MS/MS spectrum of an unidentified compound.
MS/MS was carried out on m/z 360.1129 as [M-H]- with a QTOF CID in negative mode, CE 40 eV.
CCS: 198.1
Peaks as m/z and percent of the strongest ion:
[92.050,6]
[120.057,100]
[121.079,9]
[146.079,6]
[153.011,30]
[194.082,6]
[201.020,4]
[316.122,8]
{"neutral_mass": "361.1193", "precursor_ion": "C18H19ClN3O3-", "fragments": "316.122 C17H19ClN3O-, 153.011 C8H6ClO-, 120.057 C6H6N3-, 92.050 C6H6N-", "neutral_losses": "CO2 (carbon dioxide) to 316.122", "formula": "C18H20ClN3O3", "rdbe": "10", "groups": "carboxylic acid; tertiary amine; benzene ring; morpholine; aryl chloride", "name": "5-{[2-(3-chlorophenyl)-5,5-dimethylmorpholin-4-yl]methyl}pyrazine-2-carboxylic acid", "smiles": "CC1(C)COC(c2cccc(Cl)c2)CN1Cc1cnc(C(=O)O)cn1"}
